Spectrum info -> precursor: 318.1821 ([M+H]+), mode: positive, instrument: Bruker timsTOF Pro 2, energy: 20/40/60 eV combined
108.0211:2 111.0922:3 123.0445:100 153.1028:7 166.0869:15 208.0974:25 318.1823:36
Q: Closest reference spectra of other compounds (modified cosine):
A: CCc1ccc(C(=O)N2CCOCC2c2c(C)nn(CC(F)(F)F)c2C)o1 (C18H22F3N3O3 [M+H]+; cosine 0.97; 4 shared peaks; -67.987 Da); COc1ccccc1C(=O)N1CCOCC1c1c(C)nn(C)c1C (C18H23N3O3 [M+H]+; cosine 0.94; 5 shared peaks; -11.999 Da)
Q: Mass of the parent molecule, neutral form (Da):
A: 317.1739
Q: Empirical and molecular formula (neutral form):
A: C17H23N3O3
Q: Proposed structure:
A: Cc1nn(C)c(C)c1C1COCCN1C(=O)c1ccc(CC)o1
Q: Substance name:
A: 4-(5-ethylfuran-2-carbonyl)-3-(1,3,5-trimethyl-1H-pyrazol-4-yl)morpholine
